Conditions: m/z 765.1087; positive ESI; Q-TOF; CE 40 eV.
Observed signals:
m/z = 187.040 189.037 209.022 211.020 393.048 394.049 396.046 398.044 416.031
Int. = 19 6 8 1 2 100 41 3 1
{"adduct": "[2M+Na]+", "neutral_mass": "371.0594", "formula": "C16H18ClNO5S"}
